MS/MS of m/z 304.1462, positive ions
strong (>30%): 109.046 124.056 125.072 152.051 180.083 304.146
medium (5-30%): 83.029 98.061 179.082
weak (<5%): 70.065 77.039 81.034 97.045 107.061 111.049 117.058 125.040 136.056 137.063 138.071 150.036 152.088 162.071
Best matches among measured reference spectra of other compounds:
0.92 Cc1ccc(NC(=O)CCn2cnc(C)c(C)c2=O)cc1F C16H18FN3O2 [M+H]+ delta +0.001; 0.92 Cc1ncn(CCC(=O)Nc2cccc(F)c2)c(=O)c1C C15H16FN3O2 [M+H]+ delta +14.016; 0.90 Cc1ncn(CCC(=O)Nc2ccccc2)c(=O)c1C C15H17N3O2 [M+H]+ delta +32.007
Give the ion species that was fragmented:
[M+H]+
Elemental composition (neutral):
C16H18FN3O2
Precursor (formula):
C16H19FN3O2+
Diagnostic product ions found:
109.046 = fluorobenzyl
Connectivity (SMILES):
Cc1ccc(F)cc1NC(=O)CCn1cnc(C)c(C)c1=O
Instrument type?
Bruker timsTOF Pro 2
Energy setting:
stepped 20/40/60 eV
CCS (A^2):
174.9
